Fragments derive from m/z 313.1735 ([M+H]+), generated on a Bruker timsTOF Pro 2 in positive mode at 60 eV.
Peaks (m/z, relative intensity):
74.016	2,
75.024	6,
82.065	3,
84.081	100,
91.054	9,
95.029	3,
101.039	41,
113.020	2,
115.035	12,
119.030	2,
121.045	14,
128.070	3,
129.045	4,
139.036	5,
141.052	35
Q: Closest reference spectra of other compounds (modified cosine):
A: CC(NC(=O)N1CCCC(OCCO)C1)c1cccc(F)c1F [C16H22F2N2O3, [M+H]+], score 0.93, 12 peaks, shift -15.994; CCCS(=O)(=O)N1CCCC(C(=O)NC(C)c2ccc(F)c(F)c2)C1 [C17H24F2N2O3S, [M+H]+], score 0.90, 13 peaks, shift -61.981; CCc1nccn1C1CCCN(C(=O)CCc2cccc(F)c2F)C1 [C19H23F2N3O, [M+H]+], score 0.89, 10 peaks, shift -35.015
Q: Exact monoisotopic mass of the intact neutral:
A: 312.1649
Q: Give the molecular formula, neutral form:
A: C16H22F2N2O2
Q: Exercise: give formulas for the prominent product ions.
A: 141.052 C8H7F2+, 139.036 C8H5F2+, 121.045 C8H6F+, 115.035 C6H5F2+, 101.039 C8H5+, 91.054 C7H7+, 84.081 C5H10N+, 82.065 C5H8N+
Q: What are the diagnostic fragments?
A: 91.054 = benzyl/tropylium; 84.081 = tetrahydropyridinium (piperidine type)
Q: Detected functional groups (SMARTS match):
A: urea; benzene ring; piperidine; aryl fluoride
Q: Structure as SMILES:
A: CCOC1CCCN(C(=O)NC(C)c2ccc(F)c(F)c2)C1
